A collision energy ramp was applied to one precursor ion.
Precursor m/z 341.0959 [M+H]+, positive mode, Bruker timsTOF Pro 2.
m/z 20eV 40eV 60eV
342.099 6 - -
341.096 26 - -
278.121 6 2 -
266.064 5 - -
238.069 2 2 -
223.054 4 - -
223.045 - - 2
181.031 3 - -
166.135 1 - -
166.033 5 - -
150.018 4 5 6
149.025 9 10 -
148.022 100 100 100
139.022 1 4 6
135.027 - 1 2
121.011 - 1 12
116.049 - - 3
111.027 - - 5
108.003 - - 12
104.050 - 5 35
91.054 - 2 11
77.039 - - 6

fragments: 148.022 C8H6NS+, 104.050 C7H6N+, 91.054 C7H7+
formula: C18H16N2O3S
smiles: C(C(=O)NCC(=O)OCc1nc2ccccc2s1)c1ccccc1
